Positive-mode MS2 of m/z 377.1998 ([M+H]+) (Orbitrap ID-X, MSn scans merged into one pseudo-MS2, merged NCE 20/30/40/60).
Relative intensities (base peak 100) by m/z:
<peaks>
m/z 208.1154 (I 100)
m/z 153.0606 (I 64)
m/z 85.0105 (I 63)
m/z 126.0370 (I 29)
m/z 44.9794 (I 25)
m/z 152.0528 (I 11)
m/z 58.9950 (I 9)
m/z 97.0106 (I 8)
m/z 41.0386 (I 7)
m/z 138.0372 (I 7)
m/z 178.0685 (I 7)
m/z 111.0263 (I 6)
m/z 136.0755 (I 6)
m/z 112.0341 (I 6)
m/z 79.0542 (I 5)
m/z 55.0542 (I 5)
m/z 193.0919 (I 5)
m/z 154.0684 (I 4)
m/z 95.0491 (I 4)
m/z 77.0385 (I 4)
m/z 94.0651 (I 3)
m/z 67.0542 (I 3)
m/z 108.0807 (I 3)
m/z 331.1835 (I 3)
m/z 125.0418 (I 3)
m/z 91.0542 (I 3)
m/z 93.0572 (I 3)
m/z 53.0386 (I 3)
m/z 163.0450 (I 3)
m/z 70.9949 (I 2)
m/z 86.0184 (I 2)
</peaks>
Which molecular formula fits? C19H28N4O2S
Structure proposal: CC1(C)Cc2nc(Cn3cc(C4(O)CCOCC4)nn3)sc2C(C)(C)C1
